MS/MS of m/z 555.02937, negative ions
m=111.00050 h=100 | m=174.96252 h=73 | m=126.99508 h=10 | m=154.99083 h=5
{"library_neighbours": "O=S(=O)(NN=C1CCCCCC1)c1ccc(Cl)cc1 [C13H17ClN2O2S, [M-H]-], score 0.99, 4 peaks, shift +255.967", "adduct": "[M+Cl]-", "formula": "C20H17ClF4N4O4S", "precursor_ion": "C20H17Cl2F4N4O4S-", "class": "Organoheterocyclic compounds > Azoles > Oxadiazoles", "smiles": "NC(=O)C(CCC(F)(F)F)N(Cc1ccc(-c2ncon2)cc1F)S(=O)(=O)c1ccc(Cl)cc1", "name": "Avagacestat", "instrument": "Orbitrap ID-X", "collision_energy": "60% (normalized)"}
